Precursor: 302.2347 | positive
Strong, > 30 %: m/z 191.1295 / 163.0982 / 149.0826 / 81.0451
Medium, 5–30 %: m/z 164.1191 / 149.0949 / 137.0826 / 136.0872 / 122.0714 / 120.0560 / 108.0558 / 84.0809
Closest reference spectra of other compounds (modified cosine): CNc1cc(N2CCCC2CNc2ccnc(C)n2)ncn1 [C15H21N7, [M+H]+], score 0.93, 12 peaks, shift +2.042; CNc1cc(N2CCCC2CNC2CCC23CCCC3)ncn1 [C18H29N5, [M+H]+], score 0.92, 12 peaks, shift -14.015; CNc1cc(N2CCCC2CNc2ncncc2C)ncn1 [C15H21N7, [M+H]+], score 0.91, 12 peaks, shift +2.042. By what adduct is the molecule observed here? [M+H]+. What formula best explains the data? C17H27N5. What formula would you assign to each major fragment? 191.1295 C10H15N4+; 163.0982 C8H11N4+; 149.0826 C7H9N4+; 137.0826 C6H9N4+; 81.0451 C4H5N2+. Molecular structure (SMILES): CNc1cc(N2CCCC2CNCC2CC=CCC2)ncn1. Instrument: Bruker timsTOF Pro 2. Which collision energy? 60 eV. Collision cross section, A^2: 178.3.
